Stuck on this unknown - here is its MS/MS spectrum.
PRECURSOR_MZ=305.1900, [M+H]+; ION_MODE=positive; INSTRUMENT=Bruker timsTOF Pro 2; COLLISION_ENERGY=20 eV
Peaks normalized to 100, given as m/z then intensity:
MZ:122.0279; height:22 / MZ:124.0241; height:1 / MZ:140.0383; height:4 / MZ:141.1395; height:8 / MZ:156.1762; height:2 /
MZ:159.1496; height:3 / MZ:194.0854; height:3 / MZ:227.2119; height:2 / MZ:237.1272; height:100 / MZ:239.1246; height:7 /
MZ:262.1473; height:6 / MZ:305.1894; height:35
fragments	262.1473 C12H24NO3S+, 239.1246 C12H19N2OS+, 237.1272 C9H21N2O3S+, 141.1395 C8H17N2+, 122.0279 C3H8NO2S+
formula	C14H28N2O3S
smiles	CC(C)CCN(C(=O)CN(C)S(C)(=O)=O)C1CCCC1
name	N-cyclopentyl-N-(3-methylbutyl)-2-(N-methylmethanesulfonamido)acetamide
